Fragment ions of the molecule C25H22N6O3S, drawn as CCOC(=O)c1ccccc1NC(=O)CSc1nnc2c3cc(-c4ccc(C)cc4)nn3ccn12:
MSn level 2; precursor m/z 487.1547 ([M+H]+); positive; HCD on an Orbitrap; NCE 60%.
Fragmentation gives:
dominant: 148.039 192.011 219.079 223.098 226.098 237.036 250.109 252.059 280.066 281.073 294.081. intermediate: 106.065 220.087 225.048 251.051 266.063.
